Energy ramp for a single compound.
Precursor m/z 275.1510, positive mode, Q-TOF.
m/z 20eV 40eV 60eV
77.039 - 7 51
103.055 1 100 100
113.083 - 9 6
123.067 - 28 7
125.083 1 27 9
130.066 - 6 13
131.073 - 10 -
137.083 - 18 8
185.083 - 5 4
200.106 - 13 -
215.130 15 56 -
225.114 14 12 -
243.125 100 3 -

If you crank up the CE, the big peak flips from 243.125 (C13H15N4O+) to 103.055 (C8H7+).
Note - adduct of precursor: [M+H]+
Which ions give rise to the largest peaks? 243.125 C13H15N4O+, 225.114 C13H13N4+, 215.130 C12H15N4+, 137.083 C6H9N4+, 131.073 C9H9N+, 130.066 C9H8N+, 123.067 C5H7N4+, 103.055 C8H7+
Provide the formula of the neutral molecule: C14H18N4O2
Inferred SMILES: COC(C)(C(=O)Nc1nc(C)n(C)n1)c1ccccc1
Library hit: N-(1,5-dimethyl-1H-1,2,4-triazol-3-yl)-2-methoxy-2-phenylpropanamide
